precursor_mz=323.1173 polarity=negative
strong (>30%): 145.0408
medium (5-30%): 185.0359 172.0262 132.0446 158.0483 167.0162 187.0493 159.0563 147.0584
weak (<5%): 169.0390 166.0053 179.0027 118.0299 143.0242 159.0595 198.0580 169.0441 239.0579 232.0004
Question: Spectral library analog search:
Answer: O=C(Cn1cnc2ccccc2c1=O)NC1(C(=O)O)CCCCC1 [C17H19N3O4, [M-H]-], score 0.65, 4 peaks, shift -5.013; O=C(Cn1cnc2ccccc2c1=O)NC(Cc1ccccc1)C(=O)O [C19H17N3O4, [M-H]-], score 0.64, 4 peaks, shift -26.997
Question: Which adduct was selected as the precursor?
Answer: [M-H]-
Question: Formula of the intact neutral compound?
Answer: C16H21ClN2O3
Question: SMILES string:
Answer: COCCN(CC1CC1)C(=O)c1cc(NC(C)=O)ccc1Cl
Question: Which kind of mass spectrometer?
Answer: Bruker timsTOF Pro 2
Question: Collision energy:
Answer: 60 eV
Question: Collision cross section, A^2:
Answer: 176.1
